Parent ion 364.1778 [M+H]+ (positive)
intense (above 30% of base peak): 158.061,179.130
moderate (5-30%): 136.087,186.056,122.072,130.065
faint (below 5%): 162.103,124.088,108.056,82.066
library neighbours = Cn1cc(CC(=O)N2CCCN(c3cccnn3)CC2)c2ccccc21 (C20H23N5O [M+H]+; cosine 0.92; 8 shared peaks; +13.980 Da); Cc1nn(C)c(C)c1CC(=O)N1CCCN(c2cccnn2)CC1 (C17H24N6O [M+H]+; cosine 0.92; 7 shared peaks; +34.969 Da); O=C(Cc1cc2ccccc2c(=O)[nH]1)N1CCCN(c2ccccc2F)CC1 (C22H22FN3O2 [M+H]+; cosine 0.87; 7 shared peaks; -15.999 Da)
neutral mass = 363.1695
formula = C20H21N5O2
smiles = O=C(Cc1cc2ccccc2[nH]c1=O)N1CCCN(c2cccnn2)CC1
instrument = Bruker timsTOF Pro 2
collision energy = 40 eV
ccs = 179.0
